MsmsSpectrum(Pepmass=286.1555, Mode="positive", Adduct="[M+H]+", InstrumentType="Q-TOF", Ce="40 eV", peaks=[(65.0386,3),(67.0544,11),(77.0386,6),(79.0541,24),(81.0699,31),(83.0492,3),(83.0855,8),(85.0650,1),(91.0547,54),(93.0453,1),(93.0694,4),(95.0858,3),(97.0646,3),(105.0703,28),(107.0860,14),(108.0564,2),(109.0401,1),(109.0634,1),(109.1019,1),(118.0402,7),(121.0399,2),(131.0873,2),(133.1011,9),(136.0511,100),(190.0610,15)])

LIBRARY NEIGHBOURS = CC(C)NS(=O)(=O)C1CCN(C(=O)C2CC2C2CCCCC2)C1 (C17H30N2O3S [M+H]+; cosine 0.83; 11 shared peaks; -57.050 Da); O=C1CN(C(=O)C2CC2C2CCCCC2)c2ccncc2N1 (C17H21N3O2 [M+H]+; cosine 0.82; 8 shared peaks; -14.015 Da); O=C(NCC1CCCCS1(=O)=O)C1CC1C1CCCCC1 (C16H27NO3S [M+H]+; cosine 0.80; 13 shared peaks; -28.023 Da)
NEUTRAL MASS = 285.1477
FORMULA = C16H19N3O2
SMILES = c1(=O)[nH]cccc1-c1noc(C2CC2C2CCCCC2)n1
